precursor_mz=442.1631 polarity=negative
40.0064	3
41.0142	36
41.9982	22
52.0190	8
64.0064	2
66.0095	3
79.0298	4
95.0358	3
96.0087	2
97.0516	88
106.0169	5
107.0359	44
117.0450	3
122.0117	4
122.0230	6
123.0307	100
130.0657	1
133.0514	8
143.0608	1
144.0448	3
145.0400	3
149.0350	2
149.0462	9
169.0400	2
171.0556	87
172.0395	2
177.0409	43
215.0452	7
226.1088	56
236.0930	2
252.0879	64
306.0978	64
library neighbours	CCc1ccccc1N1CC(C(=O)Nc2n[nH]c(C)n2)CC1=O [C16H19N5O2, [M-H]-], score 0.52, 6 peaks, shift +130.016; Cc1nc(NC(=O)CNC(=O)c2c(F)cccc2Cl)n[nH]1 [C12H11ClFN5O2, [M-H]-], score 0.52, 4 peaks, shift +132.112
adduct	[M-H]-
candidate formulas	C15H22F5N7O3 (-0.1 ppm), C23H21N7O3 (-0.5 ppm), C16H26F4N5O3P (-1.3 ppm), C14H29F4N3O6S (-2.1 ppm), C14H26F5N3O7 (+2.9 ppm); 90 CHNOPSFCl formulas within 5 ppm
formula	C23H21N7O3
fragments	306.0978 C16H12N5O2-, 252.0879 C13H10N5O-, 226.1088 C12H12N5-, 177.0409 C7H5N4O2-, 171.0556 C10H7N2O-, 123.0307 C4H3N4O-, 107.0359 C4H3N4-, 97.0516 C3H5N4-
rdbe	17
smiles	O=C(CC1NC(=O)c2ccccc2NC1=O)Nc1n[nH]c(CCc2c[nH]c3ccccc23)n1
instrument	Orbitrap ID-X, MSn scans merged into one pseudo-MS2
collision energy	stepped or merged NCE 20/30/40/60
